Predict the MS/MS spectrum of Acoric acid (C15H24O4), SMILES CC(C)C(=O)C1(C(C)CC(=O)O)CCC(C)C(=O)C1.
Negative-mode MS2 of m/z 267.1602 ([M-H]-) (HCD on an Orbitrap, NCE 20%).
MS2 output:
- + (below 5%): 249.1487 [C15H21O3-]
- ++ (5-30%): 138.0684 [C8H10O2-] 267.1591 [C15H23O4-]
- +++ (above 30% of base peak): 85.0292 [C4H5O2-] 181.1231 [C11H17O2-]
